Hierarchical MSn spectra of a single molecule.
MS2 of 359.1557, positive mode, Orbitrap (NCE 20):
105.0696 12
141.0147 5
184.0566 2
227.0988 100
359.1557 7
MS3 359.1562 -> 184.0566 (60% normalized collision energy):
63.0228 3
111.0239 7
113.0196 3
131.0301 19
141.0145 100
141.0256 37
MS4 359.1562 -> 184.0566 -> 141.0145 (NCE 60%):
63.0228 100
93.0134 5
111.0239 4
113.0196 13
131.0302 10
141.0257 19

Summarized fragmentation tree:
C20H21F2N2O2+ -(C11H13NO)-> C9H8F2NO+ -(C2H5N)-> C7H3F2O+
{"adduct": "[M+H]+", "formula": "C20H20F2N2O2", "smiles": "Cc1ccc(CC(=O)N2CCN(C(=O)c3ccc(F)cc3F)CC2)cc1"}
